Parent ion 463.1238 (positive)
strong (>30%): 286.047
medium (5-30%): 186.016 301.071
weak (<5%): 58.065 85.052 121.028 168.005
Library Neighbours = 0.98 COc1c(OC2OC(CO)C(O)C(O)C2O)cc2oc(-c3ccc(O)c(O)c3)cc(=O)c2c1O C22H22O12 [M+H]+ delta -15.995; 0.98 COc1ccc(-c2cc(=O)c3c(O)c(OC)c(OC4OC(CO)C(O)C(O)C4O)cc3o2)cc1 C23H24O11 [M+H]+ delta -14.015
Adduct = [M+H]+
Formula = C22H22O11
Fragments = 301.071 C16H13O6+, 286.047 C15H10O6+
Rdbe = 12
Class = Phenylpropanoids and polyketides > Flavonoids > Flavonoid glycosides
Smiles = COc1c(OC2OC(CO)C(O)C(O)C2O)cc2oc(-c3ccc(O)cc3)cc(=O)c2c1O
Name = Homoplantaginin
Reported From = Salvia rosmarinus, Scutellaria albida and 10 more
Instrument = Orbitrap ID-X
Collision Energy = NCE 60%
